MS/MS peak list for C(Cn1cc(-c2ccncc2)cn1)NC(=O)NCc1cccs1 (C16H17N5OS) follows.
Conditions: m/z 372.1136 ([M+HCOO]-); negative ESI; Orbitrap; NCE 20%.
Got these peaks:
44.998[100] 144.056[46] 155.028[5] 326.108[23]
